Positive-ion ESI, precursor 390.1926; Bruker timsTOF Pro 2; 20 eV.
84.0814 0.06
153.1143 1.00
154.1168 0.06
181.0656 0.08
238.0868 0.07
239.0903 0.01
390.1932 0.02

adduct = [M+H]+
candidate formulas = C22H23N5O2 (+0.4 ppm), C22H31NOS2 (+1.6 ppm), C14H33ClN3O5P (+1.8 ppm), C13H30Cl2FN7O (-5.1 ppm), C16H25F2N5O4 (-5.5 ppm); 76 CHNOPSFCl formulas within 10 ppm
formula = C22H23N5O2
smiles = O=C(NCC(=O)N1CCCCC1c1nc[nH]n1)c1ccc(-c2ccccc2)cc1
